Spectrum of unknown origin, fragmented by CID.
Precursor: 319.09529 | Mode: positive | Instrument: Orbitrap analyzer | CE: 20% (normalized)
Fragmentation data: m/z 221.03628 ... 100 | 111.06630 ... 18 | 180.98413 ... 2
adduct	[M+H]+
formula	C15H15ClN4O2
smiles	COc1ccc(-c2ccc(CNc3n[nH]c(C)n3)o2)cc1Cl
